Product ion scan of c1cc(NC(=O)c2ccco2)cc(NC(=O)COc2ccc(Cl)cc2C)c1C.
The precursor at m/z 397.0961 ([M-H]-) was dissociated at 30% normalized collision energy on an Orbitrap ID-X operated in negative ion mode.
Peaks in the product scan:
major [above 30% of base peak]: m/z 141.011
moderate [5-30%]: m/z 187.051 / 216.066 / 255.077 / 339.090 / 397.096
minor [below 5%]: m/z 67.018 / 215.082
